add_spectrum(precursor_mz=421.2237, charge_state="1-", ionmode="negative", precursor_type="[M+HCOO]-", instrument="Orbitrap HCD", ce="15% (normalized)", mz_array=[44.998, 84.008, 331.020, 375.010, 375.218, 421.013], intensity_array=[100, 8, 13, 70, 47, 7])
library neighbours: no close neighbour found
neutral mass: 376.2263
candidate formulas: C18H28F4N4 (+1.3 ppm), C23H28N4O (-2.2 ppm), C10H27F3N10O2 (-4.1 ppm); 18 CHNOPSFCl formulas within 5 ppm
formula: C23H28N4O
precursor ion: C24H29N4O3-
